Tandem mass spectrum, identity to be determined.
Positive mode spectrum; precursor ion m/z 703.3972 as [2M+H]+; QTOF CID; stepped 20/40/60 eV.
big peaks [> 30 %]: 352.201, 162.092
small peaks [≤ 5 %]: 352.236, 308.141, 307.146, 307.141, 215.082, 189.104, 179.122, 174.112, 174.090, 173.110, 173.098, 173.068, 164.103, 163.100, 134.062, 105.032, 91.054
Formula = C21H25N3O2
Smiles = C1(c2ccccc2)NC(=O)CCC1NC(=O)c1ccc(CN(C)C)cc1
